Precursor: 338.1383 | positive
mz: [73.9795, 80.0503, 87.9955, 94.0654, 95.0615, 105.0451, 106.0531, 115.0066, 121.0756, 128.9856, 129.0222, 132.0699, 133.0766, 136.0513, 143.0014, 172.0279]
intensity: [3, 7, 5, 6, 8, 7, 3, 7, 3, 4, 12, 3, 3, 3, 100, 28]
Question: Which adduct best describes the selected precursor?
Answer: [M+H]+
Question: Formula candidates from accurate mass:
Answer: C15H20ClN5O2 (+1.4 ppm), C14H28NO2PS2 (+3.3 ppm), C8H22F3N7S2 (-5.9 ppm), C10H17F6N5O (-8.0 ppm); 56 CHNOPSFCl formulas within 10 ppm
Question: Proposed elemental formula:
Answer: C15H20ClN5O2
Question: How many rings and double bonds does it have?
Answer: 8
Question: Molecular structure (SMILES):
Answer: COCC1CN(c2nc(OC)ncc2Cl)CC1c1cnn(C)c1
Question: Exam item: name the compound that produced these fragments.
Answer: 5-chloro-2-methoxy-4-[(3S,4R)-3-(methoxymethyl)-4-(1-methyl-1H-pyrazol-4-yl)pyrrolidin-1-yl]pyrimidine
Question: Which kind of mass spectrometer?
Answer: Bruker timsTOF Pro 2
Question: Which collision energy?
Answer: 60 eV
Question: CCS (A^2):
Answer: 181.5
